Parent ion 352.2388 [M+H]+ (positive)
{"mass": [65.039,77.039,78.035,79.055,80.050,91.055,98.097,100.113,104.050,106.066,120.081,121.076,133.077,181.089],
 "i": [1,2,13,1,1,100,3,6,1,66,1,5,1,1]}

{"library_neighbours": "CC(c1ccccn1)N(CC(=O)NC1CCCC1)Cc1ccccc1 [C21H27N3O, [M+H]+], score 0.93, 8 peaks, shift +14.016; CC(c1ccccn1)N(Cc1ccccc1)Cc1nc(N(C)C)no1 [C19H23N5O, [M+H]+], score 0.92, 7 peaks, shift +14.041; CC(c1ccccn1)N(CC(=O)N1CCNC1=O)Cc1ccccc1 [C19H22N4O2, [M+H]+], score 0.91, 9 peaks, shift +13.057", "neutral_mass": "351.2311", "formula": "C22H29N3O", "precursor_ion": "C22H30N3O+", "fragments": "121.076 C7H9N2+, 106.066 C7H8N+, 100.113 C6H14N+, 91.055 C7H7+, 78.035 C5H4N+", "diagnostic_ions": "91.055 = benzyl/tropylium", "smiles": "c1ccc(CN(CC(=O)N2CCCCCC2)C(C)c2ccccn2)cc1", "instrument": "Bruker timsTOF Pro 2", "collision_energy": "60 eV", "ccs": "185.3"}
